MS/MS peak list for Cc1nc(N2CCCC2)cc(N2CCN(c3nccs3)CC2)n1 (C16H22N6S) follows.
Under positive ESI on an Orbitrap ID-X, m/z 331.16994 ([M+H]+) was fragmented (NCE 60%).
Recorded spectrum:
Mz:205.14492; int:100; assignment:C11H17N4+
Mz:153.04804; int:26; assignment:C7H9N2S+
Mz:135.09143; int:18
Mz:231.16064; int:17; assignment:C13H19N4+
Mz:127.03238; int:14; assignment:C5H7N2S+
Mz:121.07597; int:9
Mz:164.11830; int:8; assignment:C9H14N3+
Mz:178.12141; int:4; assignment:C9H14N4+
Mz:203.12931; int:4; assignment:C11H15N4+
Mz:70.06501; int:3; assignment:C4H8N+
Mz:331.17020; int:3; assignment:C16H23N6S+
Mz:163.09782; int:3; assignment:C8H11N4+
